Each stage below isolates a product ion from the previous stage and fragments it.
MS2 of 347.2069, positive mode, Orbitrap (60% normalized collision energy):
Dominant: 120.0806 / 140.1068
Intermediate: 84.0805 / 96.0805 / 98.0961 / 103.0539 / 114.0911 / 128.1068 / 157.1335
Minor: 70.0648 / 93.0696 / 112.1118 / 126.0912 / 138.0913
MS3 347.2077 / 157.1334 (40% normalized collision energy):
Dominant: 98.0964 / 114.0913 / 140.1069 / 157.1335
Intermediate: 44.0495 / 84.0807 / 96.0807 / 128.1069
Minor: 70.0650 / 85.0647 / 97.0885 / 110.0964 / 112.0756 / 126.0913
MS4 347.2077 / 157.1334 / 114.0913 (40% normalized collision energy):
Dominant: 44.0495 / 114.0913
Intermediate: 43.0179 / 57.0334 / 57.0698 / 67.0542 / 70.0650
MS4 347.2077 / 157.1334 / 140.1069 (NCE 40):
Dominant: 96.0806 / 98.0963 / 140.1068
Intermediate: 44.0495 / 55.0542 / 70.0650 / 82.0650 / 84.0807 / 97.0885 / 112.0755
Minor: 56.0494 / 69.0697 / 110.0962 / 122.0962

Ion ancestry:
C18H27N4O3+, minus C10H10N2O2 gives C8H17N2O+, minus C2H5N gives C6H12NO+
C18H27N4O3+, minus C10H10N2O2 gives C8H17N2O+, minus H3N gives C8H14NO+
Ion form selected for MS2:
[M+H]+
So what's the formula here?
C18H26N4O3
Q: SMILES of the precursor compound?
NC(=O)NC(Cc1ccccc1)C(=O)NCC1CN2CCCC2CO1
